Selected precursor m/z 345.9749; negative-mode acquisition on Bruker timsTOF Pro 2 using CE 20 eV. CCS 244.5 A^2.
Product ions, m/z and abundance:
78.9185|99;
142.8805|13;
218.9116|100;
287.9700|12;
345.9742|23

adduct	[M-H]-
neutral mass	346.9827
formula	C12H14BrNO4S
fragments	287.9700 C10H11BrNO2S-, 218.9116 C6H4BrO2S-, 78.9185 Br-
diagnostic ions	78.9185 = bromide
rdbe	6
smiles	S(=O)(=O)(c1ccccc1Br)N(CC(=O)O)CC1CC1
